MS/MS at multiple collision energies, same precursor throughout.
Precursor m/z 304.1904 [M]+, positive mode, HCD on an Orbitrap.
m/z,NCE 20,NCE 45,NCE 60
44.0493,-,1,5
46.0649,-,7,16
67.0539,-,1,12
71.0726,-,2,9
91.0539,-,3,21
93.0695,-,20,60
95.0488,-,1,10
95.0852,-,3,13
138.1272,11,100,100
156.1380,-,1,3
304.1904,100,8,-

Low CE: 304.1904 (C18H26NO3+) most intense. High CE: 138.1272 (C9H16N+) most intense.
- Identify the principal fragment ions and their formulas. 138.1272 C9H16N+, 95.0852 C7H11+, 93.0695 C7H9+, 91.0539 C7H7+, 67.0539 C5H7+, 46.0649 C2H8N+
- Suggest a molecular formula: C18H26NO3+
- Compound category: Alkaloids and derivatives / Tropane alkaloids
- Structure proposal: C[N+]1(C)C2CCC1CC(OC(=O)C(CO)c1ccccc1)C2
- Name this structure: Methylatropine
